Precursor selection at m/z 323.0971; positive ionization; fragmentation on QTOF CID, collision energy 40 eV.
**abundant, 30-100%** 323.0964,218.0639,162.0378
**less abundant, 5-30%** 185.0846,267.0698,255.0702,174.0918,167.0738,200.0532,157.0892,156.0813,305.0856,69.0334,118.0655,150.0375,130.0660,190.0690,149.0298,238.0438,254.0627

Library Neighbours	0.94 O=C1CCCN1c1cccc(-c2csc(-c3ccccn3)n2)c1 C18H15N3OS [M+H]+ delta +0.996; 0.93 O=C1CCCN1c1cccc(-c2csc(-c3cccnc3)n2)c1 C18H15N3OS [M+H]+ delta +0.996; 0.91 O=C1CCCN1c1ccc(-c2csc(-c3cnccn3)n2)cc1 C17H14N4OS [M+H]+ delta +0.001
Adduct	[M+H]+
Neutral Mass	322.0888
Formula	C17H14N4OS
Fragments	267.0698 C14H11N4S+; 255.0702 C13H11N4S+; 162.0378 C9H8NS+
Groups	lactam, benzene ring, thiazole
Smiles	O=C1CCCN1c1cccc(-c2csc(-c3cnccn3)n2)c1
